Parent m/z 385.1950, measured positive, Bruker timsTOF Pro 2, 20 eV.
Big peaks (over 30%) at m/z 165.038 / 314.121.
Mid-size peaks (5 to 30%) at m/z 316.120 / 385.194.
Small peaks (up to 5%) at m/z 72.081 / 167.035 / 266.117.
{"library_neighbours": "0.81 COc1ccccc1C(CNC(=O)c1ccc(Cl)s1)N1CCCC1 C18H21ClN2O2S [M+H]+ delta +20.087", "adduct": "[M+H]+", "neutral_mass": "384.1871", "formula": "C22H28N2O2S", "fragments": "314.121 C18H20NO2S+, 165.038 C9H9OS+", "neutral_losses": "C4H9N (pyrrolidine) to 314.121", "smiles": "COc1ccc(C(CNC(=O)c2ccc(CSC)cc2)N2CCCC2)cc1"}
